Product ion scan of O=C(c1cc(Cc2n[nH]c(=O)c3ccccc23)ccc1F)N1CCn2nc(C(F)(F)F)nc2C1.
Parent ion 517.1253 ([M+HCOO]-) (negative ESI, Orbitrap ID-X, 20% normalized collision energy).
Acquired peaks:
471.1174 (56), 451.1116 (100), 293.0635 (3), 217.0325 (2)
